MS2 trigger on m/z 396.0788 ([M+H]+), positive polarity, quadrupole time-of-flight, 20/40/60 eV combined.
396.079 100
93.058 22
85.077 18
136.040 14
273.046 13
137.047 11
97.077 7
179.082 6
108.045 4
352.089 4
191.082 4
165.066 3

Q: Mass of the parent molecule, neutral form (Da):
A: 395.0707
Q: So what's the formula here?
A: C17H18ClN3O4S
Q: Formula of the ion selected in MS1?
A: C17H19ClN3O4S+
Q: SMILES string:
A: c1cc(Cl)cc(S(=O)(=O)N2CCN(Cc3ncccc3C(=O)O)CC2)c1
